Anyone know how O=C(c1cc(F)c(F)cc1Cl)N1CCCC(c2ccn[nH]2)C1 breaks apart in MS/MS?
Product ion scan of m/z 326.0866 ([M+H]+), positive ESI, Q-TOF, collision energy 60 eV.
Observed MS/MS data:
174.9872(0.16)|174.9762(0.79)|146.9811(1.00)|112.0120(0.12)|96.9841(0.15)
